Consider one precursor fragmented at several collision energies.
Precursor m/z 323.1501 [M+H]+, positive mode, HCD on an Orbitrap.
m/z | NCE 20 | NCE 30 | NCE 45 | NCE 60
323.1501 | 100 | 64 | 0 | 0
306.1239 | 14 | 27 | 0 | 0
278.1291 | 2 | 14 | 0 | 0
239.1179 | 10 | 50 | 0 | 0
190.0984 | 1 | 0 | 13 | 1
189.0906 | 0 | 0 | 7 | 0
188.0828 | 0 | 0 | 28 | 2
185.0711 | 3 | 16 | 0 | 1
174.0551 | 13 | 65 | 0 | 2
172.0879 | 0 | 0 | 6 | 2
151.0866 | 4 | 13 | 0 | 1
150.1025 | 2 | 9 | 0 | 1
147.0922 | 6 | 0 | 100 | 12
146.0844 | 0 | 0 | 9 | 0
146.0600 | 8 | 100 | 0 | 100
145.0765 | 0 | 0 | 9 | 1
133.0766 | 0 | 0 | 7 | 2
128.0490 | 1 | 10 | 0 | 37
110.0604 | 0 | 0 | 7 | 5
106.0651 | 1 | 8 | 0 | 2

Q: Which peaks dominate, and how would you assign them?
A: 306.1239 C18H16N3O2+, 278.1291 C17H16N3O+, 239.1179 C15H15N2O+, 185.0711 C11H9N2O+, 151.0866 C8H11N2O+, 128.0490 C9H6N+
Q: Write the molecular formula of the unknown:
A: C18H18N4O2
Q: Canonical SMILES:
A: Nc1cc(C2CCN(C(=O)c3nccc4ccccc34)CC2)no1
Q: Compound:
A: 3-[1-(ISOQUINOLINE-1-CARBONYL)PIPERIDIN-4-YL]-1,2-OXAZOL-5-AMINE
